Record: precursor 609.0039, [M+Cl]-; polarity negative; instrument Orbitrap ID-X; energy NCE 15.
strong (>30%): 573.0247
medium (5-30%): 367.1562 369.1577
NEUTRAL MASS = 574.0344
FORMULA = C24H19Cl2F3N2O5S
PRECURSOR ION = C24H19Cl3F3N2O5S-
FRAGMENTS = 573.0247 C24H18Cl2F3N2O5S-
SMILES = O=S(=O)(NC1COCC(n2c3ccc(Cl)cc3c3cc(Cl)ccc32)C1O)c1ccc(OC(F)(F)F)cc1
NAME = Anticancer agent 7
